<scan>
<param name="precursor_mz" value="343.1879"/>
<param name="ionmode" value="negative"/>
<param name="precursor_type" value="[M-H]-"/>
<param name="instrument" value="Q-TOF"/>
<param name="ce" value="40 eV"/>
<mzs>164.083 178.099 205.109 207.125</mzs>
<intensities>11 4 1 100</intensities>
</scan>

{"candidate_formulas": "C17H24N6O2 (-2.6 ppm), C11H30Cl2N8 (-5.4 ppm), C15H31F2O4P (+6.9 ppm), C19H30ClFO2 (+9.7 ppm); 38 CHNOPSFCl formulas within 10 ppm", "formula": "C17H24N6O2", "precursor_ion": "C17H23N6O2-", "smiles": "Oc1cc(C2CCN(C(=O)Cn3nc(C)cc3C)C2)nc(N(C)C)n1"}
